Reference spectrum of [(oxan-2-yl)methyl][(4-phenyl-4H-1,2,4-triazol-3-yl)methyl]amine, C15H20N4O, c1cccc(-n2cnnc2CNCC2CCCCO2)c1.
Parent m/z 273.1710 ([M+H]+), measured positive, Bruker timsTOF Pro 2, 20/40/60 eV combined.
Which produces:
M/Z  Int. (%)  ion
77.0400  6  C6H5+
79.0557  4  C6H7+
81.0712  2  C6H9+
91.0554  3
97.0659  2  C6H9O+
104.0506  3
110.0976  4  C7H12N+
128.1079  45  C7H14NO+
146.0722  100  C8H8N3+
273.1717  12  C15H21N4O+
CCS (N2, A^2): 163.7
